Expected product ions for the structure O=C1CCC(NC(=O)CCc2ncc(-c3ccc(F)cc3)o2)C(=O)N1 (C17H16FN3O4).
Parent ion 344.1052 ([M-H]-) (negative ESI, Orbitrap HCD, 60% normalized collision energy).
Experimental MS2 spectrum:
BIG PEAKS [over 30%]: 109.0402 [C5H5N2O-],127.0508 [C5H7N2O2-],41.9981 [CNO-],82.0293 [C4H4NO-]
MID-SIZE PEAKS [5 to 30%]: 67.0296 [C3H3N2-],162.0355,120.0249,190.0666,95.0297 [C6H4F-]
SMALL PEAKS [up to 5%]: 172.0561 [C11H7FN-],176.0513 [C10H7FNO-],138.0355
